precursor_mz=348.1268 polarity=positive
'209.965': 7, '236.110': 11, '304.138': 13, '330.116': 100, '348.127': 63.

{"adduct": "[M+H]+", "formula": "C18H21NO4S", "fragments": "330.116 C18H20NO3S+, 304.138 C17H22NO2S+, 236.110 C13H18NOS+", "neutral_losses": "H2O (water) to 330.116; CO2 (carbon dioxide) to 304.138", "smiles": "CC(C)(C)C1CCc2c(sc(NC(=O)c3ccco3)c2C(=O)O)C1", "name": "CaCCinh-A01", "instrument": "Orbitrap ID-X", "collision_energy": "NCE 20"}
